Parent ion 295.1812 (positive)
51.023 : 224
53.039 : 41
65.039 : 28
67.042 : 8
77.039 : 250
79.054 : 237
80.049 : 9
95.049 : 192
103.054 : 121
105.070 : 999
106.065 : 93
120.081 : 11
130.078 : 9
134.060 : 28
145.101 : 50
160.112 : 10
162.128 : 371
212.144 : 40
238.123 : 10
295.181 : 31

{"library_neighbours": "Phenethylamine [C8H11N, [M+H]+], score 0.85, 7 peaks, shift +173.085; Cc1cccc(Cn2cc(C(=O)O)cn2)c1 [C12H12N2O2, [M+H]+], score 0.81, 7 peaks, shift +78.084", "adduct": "[M+H]+", "neutral_mass": "294.1732", "formula": "C19H22N2O", "fragments": "162.128 C11H16N+, 145.101 C11H13+, 106.065 C7H8N+, 105.070 C8H9+, 103.054 C8H7+, 79.054 C6H7+, 77.039 C6H5+, 51.023 C4H3+", "diagnostic_ions": "77.039 = phenyl", "smiles": "Cc1ccccc1CN(C(=O)c1[nH]ccc1C1CC1)C1CC1", "instrument": "Orbitrap ID-X, MSn scans merged into one pseudo-MS2", "collision_energy": "NCE 20/30/40/60 merged"}
